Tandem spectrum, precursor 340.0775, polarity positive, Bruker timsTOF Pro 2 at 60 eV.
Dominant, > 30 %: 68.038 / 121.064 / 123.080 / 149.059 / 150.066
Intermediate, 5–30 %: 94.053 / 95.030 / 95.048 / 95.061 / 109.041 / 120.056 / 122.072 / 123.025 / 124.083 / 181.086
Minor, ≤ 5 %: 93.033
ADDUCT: [M+H]+
FORMULA: C14H14FN3O4S
SMILES: c1ccc(S(=O)(=O)Nc2nc3n(c2C(=O)OC)CCC3)cc1F
